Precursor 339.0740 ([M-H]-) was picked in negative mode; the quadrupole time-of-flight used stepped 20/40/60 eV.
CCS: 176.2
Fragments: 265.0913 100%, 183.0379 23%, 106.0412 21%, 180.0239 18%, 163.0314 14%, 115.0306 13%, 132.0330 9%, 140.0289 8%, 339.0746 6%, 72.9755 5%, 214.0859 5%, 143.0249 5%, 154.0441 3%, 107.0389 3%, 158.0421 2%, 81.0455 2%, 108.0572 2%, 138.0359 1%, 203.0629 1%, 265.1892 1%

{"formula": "C14H14F2N4O2S", "smiles": "Cc1cc(N)nc(SCC(=O)Nc2ccc(OC(F)F)cc2)n1"}
